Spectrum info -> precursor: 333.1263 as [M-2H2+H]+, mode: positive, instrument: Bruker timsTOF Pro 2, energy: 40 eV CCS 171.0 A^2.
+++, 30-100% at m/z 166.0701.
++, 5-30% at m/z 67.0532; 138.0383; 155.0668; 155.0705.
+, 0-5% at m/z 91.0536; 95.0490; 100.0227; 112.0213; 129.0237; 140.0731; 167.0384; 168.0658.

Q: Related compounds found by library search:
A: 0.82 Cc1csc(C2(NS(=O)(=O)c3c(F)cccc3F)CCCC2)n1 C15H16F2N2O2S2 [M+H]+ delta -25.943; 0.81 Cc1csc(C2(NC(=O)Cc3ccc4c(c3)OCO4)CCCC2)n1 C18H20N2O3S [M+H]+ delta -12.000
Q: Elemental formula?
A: C17H24N2O3S
Q: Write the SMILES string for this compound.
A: COC(=O)C1CCCC1C(=O)NC1(c2nc(C)cs2)CCCC1
